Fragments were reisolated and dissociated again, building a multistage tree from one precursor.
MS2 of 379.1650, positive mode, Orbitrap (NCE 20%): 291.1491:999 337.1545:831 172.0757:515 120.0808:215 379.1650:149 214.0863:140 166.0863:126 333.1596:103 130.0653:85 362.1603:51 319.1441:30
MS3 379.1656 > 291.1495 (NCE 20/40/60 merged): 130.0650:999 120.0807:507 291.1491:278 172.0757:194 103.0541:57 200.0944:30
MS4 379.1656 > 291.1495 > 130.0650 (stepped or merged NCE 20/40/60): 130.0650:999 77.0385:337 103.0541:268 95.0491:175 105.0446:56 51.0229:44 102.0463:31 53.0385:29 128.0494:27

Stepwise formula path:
C22H23N2O4+ -(C3H4O3)-> C19H19N2O+ -(C10H11NO)-> C9H8N+
1. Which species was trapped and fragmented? [M+H]+
2. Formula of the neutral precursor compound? C22H22N2O4
3. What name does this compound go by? EiM08-13451
4. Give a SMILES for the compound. CC(=O)c1cn(CCC(=O)NC(Cc2ccccc2)C(=O)O)c2ccccc12
